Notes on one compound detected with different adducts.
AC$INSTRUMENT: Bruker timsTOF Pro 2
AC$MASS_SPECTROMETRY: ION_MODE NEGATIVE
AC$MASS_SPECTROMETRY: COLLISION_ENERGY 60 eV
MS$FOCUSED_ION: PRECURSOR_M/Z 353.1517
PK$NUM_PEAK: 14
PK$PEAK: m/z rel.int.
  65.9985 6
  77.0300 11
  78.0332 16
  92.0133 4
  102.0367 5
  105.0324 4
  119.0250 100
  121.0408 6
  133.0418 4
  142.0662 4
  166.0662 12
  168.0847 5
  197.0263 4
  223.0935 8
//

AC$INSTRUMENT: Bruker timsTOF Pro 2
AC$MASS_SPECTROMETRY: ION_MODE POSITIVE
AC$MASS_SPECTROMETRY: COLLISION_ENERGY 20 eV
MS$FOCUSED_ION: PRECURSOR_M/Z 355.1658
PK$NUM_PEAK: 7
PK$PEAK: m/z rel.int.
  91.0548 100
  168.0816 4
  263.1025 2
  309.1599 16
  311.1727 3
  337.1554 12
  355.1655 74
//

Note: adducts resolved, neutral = 354.1590 from 353.1517 as [M-H]-, 354.1585 from 355.1658 as [M+H]+.
FORMULA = C20H22N2O4
FRAGMENTS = from the [M+H]+ precursor, 337.1554 C20H21N2O3+; 309.1599 C19H21N2O2+; 168.0816 C12H10N+; 91.0548 C7H7+
SMILES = c1ccc(CN(CC2CCOCC2)C(=O)c2ccnc(C(=O)O)c2)cc1
NAME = 4-{benzyl[(oxan-4-yl)methyl]carbamoyl}pyridine-2-carboxylic acid
